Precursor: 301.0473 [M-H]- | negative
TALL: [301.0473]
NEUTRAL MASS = 302.0548
CANDIDATE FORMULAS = C7H16ClN4O5P (-0.4 ppm), C15H14N2OS2 (-0.6 ppm), C8H16Cl2N4O4 (-0.9 ppm), C8H11FN8S2 (+4.5 ppm); 31 CHNOPSFCl formulas within 5 ppm
FORMULA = C15H14N2OS2
PRECURSOR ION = C15H13N2OS2-
INSTRUMENT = Orbitrap ID-X
COLLISION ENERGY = NCE 20
